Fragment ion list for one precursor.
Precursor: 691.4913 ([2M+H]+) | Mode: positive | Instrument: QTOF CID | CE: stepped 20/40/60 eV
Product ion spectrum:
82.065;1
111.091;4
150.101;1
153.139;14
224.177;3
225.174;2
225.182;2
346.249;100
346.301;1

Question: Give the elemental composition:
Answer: C20H31N3O2
Question: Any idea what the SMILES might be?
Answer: N1(CC)CCN(C2CN(C(=O)C(CC)Oc3ccccc3C)C2)CC1
